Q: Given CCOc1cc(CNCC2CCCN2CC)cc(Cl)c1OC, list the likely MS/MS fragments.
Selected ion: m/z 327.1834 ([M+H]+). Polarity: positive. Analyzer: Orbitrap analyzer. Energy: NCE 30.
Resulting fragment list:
over 30%: 112.1116 [C7H14N+] 199.0518 [C10H12ClO2+]. 5 to 30%: 106.0284 203.1178 [C12H15N2O+]. up to 5%: 108.0440 147.0801 [C10H11O+].
